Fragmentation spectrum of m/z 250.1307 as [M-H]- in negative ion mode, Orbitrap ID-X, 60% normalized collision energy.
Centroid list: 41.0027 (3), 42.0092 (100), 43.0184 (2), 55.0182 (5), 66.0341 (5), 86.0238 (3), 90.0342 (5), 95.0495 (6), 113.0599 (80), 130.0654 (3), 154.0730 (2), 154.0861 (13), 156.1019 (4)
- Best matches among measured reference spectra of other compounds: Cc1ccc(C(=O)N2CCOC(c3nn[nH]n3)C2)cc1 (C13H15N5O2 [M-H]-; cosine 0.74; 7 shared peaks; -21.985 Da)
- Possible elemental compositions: C11H25NOS2 (+0.9 ppm), C11H17N5O2 (-1.0 ppm), C6H18ClN9 (+2.4 ppm), C10H21NO6 (+4.3 ppm)
- Formula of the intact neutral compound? C11H17N5O2
- Write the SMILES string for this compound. CC1(C)CC1C(=O)N1CCOC(c2nn[nH]n2)C1
